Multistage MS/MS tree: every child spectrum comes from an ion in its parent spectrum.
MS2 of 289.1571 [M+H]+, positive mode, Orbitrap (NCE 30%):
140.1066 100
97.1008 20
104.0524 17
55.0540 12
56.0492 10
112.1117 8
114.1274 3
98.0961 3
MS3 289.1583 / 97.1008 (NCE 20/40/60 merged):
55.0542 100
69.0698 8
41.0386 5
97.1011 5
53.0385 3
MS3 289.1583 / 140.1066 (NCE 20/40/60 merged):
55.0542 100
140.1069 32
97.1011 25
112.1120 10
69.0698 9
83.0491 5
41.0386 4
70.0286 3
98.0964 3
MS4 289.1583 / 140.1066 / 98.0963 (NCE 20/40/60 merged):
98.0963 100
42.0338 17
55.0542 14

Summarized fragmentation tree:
C13H25N2O3S+, minus C6H12N2O3S gives C7H13+
C13H25N2O3S+, minus C5H11NO2S gives C8H14NO+, minus C2H2O gives C6H12N+
Candidate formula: C13H24N2O3S
What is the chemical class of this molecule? Organic acids and derivatives / Carboxylic acids and derivatives
Report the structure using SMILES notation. CSCCC(NC(=O)N1CC(C)CC(C)C1)C(=O)O
